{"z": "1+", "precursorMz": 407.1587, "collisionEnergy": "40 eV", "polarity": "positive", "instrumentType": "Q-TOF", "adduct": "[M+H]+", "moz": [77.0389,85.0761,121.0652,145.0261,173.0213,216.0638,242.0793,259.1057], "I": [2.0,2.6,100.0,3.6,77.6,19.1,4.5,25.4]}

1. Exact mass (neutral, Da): 406.1504
2. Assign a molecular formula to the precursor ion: C21H22F3N2O3+
3. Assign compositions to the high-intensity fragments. 259.1057 C12H14F3N2O+, 173.0213 C8H4F3O+, 121.0652 C8H9O+
4. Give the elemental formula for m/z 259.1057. C12H14F3N2O+
5. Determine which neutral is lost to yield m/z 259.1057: C9H8O2
6. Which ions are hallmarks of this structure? 121.0652 = methoxybenzyl, 77.0389 = phenyl
7. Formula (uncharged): C21H21F3N2O3
8. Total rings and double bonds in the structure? 11
9. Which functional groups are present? amide; methoxy; benzene ring; piperazine; trifluoromethyl
10. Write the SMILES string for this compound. COc1ccc(CC(=O)N2CCN(C(=O)c3ccc(C(F)(F)F)cc3)CC2)cc1
11. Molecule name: 2-(4-methoxyphenyl)-1-{4-[4-(trifluoromethyl)benzoyl]piperazin-1-yl}ethan-1-one
